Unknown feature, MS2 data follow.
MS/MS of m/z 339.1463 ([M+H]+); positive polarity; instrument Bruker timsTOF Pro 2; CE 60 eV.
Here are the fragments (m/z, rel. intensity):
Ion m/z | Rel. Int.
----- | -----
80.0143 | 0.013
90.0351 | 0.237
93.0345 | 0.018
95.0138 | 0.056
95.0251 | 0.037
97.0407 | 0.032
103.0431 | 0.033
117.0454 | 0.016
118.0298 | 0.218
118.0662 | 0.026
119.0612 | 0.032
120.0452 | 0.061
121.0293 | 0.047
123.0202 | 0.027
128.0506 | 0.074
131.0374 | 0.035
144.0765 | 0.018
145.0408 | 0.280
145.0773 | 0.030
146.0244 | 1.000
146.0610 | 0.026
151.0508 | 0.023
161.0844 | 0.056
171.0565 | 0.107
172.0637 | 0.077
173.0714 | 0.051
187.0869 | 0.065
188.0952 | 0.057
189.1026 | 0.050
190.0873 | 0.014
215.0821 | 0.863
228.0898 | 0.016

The [M+H]+ assignment implies a neutral mass of 339.1463 - 1.0073 = 338.1390 Da.
52 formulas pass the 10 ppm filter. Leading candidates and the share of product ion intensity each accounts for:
C15H19FN4O4 0.0 ppm, 100%
C16H23N2O4P -1.5 ppm, 100%
C18H18N4O3 +3.4 ppm, 100%
C13H19ClN8O +5.9 ppm, 100%
Rather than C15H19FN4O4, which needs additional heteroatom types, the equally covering C18H18N4O3 is selected (+3.4 ppm, RDBE 12).
Going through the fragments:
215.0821 C12H11N2O2+, loss of C6H8N2O
172.0637 C10H8N2O+, loss of C8H11N2O2
171.0565 C10H7N2O+, loss of C8H12N2O2
118.0298 C7H4NO+, loss of C11H15N3O2
90.0351 C6H4N+, loss of C12H15N3O3
Structural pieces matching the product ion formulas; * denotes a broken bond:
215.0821 *C(=O)Nc1ccc(-c2nc(C)c(C)o2)cc1
118.0298 *C(=O)Nc1ccc(*)cc1
90.0351 *Nc1ccc(*)cc1
This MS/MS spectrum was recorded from CCn1nc(C(=O)Nc2ccc(-c3nc(C)c(C)o3)cc2)ccc1=O, which has the formula C18H18N4O3.
